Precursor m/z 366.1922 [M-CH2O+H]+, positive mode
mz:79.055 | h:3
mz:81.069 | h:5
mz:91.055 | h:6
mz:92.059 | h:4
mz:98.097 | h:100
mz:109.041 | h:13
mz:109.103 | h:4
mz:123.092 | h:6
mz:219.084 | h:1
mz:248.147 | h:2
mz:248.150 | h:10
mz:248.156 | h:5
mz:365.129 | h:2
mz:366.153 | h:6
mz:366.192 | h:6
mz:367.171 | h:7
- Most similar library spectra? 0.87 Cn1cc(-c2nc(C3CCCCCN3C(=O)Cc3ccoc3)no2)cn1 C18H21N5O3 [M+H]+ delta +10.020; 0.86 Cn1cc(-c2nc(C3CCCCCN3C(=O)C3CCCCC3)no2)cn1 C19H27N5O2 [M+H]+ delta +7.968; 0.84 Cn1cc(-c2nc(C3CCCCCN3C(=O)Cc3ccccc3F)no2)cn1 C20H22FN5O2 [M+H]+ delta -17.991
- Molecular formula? C21H25N5O3
- Which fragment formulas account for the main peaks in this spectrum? 248.150 C12H18N5O+; 123.092 C7H11N2+; 109.041 C5H5N2O+; 98.097 C6H12N+; 91.055 C7H7+
- Equivalents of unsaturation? 12
- Structure, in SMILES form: COc1ccccc1CC(=O)N1CCCCCC1c1noc(-c2cnn(C)c2)n1
- Which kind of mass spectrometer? Bruker timsTOF Pro 2
- Which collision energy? 20/40/60 eV combined
- Collision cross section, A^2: 187.3
